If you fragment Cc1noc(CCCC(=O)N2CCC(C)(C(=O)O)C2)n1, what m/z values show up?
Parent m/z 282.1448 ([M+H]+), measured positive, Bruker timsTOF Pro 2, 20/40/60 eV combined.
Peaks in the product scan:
83.0251 -- 3 (C3H3N2O+)
84.0819 -- 11 (C5H10N+)
97.0769 -- 2 (C5H9N2+)
112.0767 -- 8 (C6H10NO+)
125.0716 -- 9 (C6H9N2O+)
130.0871 -- 21 (C6H12NO2+)
153.0666 -- 100 (C7H9N2O2+)
282.1460 -- 57 (C13H20N3O4+)
CCS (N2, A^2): 164.1
